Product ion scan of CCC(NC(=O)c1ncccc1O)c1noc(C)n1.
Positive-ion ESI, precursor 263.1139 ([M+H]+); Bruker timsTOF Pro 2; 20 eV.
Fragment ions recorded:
<mz>179.082 122.024 263.115 142.098 94.029 125.072 121.041 203.094 161.071 139.051</mz>
<intensity>100 19 11 7 5 5 4 3 3 2</intensity>
<annotation>"C9H11N2O2+" "C6H4NO2+" "C12H15N4O3+" "C6H12N3O+" "C5H4NO+" "C6H9N2O+" "C6H5N2O+" "C10H11N4O+" "C9H9N2O+" "C6H7N2O2+"</annotation>
Ion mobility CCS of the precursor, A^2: 158.1
